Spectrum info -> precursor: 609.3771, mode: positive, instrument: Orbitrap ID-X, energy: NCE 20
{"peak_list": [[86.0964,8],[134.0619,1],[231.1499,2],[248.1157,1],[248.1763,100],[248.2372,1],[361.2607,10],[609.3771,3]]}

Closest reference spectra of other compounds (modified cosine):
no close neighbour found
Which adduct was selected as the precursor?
[M+H]+
Give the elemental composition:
C33H48N6O5
Formula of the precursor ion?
C33H49N6O5+
What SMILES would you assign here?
CCC(C)C(NC(=O)C(CC1CCCCC1)NC(=O)c1ccno1)C(=O)NCc1cccc(C(=O)N2CCC(CN)CC2)c1
